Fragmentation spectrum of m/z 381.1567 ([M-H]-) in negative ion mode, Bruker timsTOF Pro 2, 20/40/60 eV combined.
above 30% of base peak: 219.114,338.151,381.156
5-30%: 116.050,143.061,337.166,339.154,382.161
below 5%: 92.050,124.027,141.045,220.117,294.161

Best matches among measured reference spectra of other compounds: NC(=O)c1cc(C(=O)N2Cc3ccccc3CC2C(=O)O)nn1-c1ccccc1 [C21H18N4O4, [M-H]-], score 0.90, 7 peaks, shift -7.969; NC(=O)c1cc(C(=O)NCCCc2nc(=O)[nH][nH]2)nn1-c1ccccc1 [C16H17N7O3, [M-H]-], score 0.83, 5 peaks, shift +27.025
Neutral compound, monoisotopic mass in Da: 382.1641
Formula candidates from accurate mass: C20H22N4O4 (-0.3 ppm), C14H23N8O3P (+2.4 ppm), C13H19FN10O3 (+3.7 ppm), C17H26N4O4S (-9.2 ppm); 91 CHNOPSFCl formulas within 10 ppm
Formula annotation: C20H22N4O4
Fragment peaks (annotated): 338.151 C19H20N3O3-; 337.166 C19H21N4O2-; 294.161 C18H20N3O-; 143.061 C9H7N2-
Identify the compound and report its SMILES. NC(=O)c1cc(C(=O)N2C(C(=O)O)CC3CCCCC32)nn1-c1ccccc1
